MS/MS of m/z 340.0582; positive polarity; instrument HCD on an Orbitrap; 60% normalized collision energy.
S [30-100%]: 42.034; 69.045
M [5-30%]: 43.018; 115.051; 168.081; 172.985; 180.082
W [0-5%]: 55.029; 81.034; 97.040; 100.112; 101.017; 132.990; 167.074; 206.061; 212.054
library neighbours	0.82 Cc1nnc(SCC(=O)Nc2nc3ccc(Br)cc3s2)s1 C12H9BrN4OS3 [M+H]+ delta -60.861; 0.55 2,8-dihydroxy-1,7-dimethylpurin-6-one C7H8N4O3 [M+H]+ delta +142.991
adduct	[M+H]+
formula	C17H13N3OS2
fragments	180.082 C13H10N+; 172.985 C5H5N2OS2+; 43.018 C2H3O+
groups	thioether; benzene ring; indole
smiles	Cc1nnc(SCC(=O)n2c3ccccc3c3ccccc32)s1
